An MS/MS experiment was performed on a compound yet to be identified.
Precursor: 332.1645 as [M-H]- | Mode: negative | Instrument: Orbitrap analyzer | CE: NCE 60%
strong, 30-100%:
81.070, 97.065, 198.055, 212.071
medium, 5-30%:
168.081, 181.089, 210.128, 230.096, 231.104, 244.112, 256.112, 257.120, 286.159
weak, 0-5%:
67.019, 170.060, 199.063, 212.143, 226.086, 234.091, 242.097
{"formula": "C22H23NO2", "smiles": "CCCCc1c(O)cc(-c2ccccc2)n(Cc2ccccc2)c1=O"}
